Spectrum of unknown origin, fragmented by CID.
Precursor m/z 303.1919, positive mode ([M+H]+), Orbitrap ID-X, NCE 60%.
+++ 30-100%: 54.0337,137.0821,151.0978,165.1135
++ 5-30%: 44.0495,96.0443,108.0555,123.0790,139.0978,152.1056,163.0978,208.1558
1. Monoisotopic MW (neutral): 302.1855
2. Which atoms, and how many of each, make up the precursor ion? C15H23N6O+
3. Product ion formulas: 165.1135 C8H13N4+; 151.0978 C7H11N4+; 137.0821 C6H9N4+; 123.0790 C6H9N3+; 54.0337 C3H4N+
4. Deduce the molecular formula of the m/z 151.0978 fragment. C7H11N4+
5. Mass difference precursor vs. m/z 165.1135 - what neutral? C7H10N2O
6. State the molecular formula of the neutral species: C15H22N6O
7. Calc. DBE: 8
8. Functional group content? tertiary amine; aniline nitrogen; piperazine; pyrimidine
9. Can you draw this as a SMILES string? CCNc1nccc(N2CCN(Cc3cnoc3C)CC2)n1
